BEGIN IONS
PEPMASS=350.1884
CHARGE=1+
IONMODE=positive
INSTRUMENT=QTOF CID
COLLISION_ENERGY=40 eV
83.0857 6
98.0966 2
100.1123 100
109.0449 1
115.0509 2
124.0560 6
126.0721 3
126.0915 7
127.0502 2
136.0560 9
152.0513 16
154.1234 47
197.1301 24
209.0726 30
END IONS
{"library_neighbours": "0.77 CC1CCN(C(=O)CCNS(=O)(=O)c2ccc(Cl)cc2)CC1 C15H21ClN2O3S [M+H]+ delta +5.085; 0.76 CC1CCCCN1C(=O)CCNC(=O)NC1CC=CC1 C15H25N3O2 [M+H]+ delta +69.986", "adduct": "[M+H]+", "formula": "C18H24FN3O3", "smiles": "Cc1ccc(NC(=O)C(=O)NCCC(=O)N2CCCCC2C)cc1F"}
